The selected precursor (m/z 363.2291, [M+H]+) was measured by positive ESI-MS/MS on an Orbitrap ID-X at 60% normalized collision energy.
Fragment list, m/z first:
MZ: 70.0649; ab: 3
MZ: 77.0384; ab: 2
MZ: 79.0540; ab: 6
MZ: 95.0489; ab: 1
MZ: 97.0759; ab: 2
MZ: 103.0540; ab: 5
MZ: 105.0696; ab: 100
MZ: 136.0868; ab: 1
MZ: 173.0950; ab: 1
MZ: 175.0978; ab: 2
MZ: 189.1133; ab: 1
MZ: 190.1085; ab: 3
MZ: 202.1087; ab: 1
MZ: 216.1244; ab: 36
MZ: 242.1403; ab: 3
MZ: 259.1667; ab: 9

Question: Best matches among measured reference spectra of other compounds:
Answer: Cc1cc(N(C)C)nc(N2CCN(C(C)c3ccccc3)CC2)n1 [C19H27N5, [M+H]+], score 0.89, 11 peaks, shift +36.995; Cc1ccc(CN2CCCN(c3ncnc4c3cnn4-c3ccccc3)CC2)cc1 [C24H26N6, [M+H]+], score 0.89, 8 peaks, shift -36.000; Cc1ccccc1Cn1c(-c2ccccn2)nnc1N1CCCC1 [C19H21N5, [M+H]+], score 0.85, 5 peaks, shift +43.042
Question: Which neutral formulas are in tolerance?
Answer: C21H26N6 (-0.2 ppm), C23H29F3 (-0.9 ppm), C18H35FN2S2 (-2.1 ppm), C20H30F4O (-4.0 ppm), C10H29ClF2N10 (-4.1 ppm); 15 CHNOPSFCl formulas within 5 ppm
Question: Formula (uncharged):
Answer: C21H26N6
Question: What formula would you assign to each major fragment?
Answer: 259.1667 C13H19N6+, 242.1403 C13H16N5+, 216.1244 C11H14N5+, 105.0696 C8H9+, 103.0540 C8H7+, 79.0540 C6H7+
Question: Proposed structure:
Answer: Cc1cc(C)n(-c2cc(N3CCN(C(C)c4ccccc4)CC3)ncn2)n1
